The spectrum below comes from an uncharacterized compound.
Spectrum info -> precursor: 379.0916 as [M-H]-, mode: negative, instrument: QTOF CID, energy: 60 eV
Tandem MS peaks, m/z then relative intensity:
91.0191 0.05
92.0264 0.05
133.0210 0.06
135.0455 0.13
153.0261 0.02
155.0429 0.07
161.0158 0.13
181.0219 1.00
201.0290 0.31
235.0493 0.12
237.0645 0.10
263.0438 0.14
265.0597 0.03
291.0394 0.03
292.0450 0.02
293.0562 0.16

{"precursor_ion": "C18H14F3N2O4-", "fragments": "293.0562 C16H9N2O4-; 263.0438 C13H6F3N2O-; 201.0290 C8H4F3N2O-; 181.0219 C8H3F2N2O-; 155.0429 C7H5F2N2-; 135.0455 C8H7O2-; 92.0264 C6H4O-; 91.0191 C6H3O-", "formula": "C18H15F3N2O4", "smiles": "CC(=O)Nc1ccc(C(F)(F)F)cc1NC(=O)c1cccc2c1OCCO2"}
